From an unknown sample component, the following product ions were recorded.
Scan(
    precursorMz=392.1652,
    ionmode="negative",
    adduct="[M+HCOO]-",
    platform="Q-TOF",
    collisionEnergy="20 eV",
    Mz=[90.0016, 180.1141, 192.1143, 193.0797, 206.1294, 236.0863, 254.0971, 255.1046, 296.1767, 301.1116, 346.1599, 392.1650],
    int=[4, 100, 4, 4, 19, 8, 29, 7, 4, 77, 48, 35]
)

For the [M+HCOO]- case the neutral comes to 392.1652 - 44.9982 = 347.1670 Da.
Formula: C18H25N3O2S, +0.7 ppm, RDBE 8 (one of 50 candidates at 10 ppm).
Peak-by-peak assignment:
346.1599 C18H24N3O2S-, loss of formic acid from the adduct (CH2O2)
254.0971 C11H16N3O2S-, loss of C8H10O2
236.0863 C11H14N3OS-, loss of C8H12O3
206.1294 C11H16N3O-, loss of C8H10O3S
180.1141 C9H14N3O-, loss of C10H12O3S
Verdict: N#CC1CCC(CNC(=O)NCCS(=O)Cc2ccccc2)CC1 (formula C18H25N3O2S).
